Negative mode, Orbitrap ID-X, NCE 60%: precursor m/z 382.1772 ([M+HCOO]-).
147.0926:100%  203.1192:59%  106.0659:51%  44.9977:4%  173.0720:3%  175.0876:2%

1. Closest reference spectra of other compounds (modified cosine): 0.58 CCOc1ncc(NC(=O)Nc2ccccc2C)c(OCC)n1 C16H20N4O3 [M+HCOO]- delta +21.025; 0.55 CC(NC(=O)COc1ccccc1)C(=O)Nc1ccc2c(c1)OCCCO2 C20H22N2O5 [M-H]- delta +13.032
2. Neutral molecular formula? C20H23N3O2
3. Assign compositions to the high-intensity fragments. 203.1192 C12H15N2O-, 147.0926 C9H11N2-, 106.0659 C7H8N-
4. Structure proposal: CCC(=O)N1CCCc2ccc(NC(=O)Nc3cccc(C)c3)cc21
